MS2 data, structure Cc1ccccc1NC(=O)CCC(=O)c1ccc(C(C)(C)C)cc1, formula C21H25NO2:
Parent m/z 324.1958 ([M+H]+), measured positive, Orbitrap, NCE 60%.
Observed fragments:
[57.070:44] [C4H9+]  [91.054:2] [C7H7+]  [105.070:2] [C8H9+]  [133.065:3] [C9H9O+]  [146.073:4] [C10H10O+]  [159.117:3] [C12H15+]  [161.061:7] [C10H9O2+]  [161.097:100] [C11H13O+]  [189.128:9] [C13H17O+]  [217.124:9] [C14H17O2+].
